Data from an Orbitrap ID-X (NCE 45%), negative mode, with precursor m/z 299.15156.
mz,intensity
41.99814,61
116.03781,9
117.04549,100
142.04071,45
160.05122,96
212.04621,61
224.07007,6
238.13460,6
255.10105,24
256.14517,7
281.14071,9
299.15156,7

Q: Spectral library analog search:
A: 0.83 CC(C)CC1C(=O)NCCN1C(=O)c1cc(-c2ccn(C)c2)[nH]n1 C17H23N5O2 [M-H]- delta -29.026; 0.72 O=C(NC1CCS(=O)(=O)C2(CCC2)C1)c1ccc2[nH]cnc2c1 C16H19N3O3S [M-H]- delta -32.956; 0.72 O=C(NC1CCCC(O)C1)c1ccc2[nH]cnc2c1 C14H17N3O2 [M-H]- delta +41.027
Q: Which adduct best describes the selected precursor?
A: [M-H]-
Q: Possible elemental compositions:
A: C8H22ClFN8O (-0.3 ppm), C16H20N4O2 (+0.7 ppm), C9H20N10S (-1.6 ppm), C13H24ClF3N2 (+2.7 ppm), C14H25N2O3P (-4.8 ppm); 12 CHNOPSFCl formulas within 5 ppm
Q: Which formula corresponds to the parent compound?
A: C16H20N4O2
Q: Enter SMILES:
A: CC(C)CC1C(=O)NCCN1C(=O)c1cc2cnccc2[nH]1
